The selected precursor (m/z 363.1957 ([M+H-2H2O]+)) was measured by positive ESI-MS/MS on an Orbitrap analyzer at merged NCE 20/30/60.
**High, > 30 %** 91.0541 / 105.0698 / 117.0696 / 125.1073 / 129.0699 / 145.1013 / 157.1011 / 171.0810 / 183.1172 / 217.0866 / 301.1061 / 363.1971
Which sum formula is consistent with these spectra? C24H30O5. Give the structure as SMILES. CC#CCC(C)C(O)C=CC1C(O)CC2Oc3c(CCCC(=O)O)cccc3C21. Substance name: beraprost.
